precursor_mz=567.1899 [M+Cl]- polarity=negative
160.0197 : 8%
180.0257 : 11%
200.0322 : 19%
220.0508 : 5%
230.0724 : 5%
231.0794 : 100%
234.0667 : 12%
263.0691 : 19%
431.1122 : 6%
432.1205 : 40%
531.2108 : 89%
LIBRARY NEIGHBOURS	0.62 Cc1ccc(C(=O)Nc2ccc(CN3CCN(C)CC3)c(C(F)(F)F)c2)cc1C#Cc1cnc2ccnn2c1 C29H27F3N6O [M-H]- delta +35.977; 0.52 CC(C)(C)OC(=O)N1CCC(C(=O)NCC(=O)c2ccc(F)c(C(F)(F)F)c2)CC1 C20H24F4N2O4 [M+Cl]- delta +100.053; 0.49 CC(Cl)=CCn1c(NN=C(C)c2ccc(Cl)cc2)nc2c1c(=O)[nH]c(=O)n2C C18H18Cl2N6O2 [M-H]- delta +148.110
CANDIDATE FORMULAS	C23H42Cl2O9 (-0.2 ppm), C15H36N10O7S2 (-0.9 ppm), C29H27F3N6O (+1.2 ppm), C21H34F2N8O2S2 (-1.7 ppm), C23H37FN4O5S2 (+2.9 ppm); 201 CHNOPSFCl formulas within 5 ppm
FORMULA	C29H27F3N6O
FRAGMENTS	531.2108 C29H26F3N6O-, 431.1122 C24H14F3N4O-, 263.0691 C15H10F3O-
NEUTRAL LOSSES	ClH (hydrogen chloride) to 531.2108
SMILES	Cc1ccc(C(=O)Nc2ccc(CN3CCN(C)CC3)c(C(F)(F)F)c2)cc1C#Cc1cnc2cccnn12
NAME	Ponatinib
INSTRUMENT	Orbitrap ID-X
COLLISION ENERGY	merged NCE 15/20/60
